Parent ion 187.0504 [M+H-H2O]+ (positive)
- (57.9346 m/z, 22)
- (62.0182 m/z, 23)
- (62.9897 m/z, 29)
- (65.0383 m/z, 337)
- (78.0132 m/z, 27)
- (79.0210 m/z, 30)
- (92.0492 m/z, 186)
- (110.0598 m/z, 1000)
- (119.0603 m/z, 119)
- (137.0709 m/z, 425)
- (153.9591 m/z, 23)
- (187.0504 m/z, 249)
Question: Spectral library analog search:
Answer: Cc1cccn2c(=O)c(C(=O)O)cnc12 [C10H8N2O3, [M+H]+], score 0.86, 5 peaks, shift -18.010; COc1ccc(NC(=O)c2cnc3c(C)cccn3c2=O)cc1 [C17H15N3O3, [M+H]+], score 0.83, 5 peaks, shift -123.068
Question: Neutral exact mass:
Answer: 204.0535
Question: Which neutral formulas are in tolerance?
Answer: C10H8N2O3 (+1.0 ppm), C8H10F2N2S (+2.0 ppm), C7H12ClF3O (+4.0 ppm); 6 CHNOPSFCl formulas within 5 ppm
Question: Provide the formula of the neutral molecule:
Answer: C10H8N2O3
Question: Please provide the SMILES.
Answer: c1nc2cc(C)ccn2c(=O)c1C(=O)O
Question: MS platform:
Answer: Orbitrap ID-X
Question: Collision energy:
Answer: NCE 20/30/60 merged
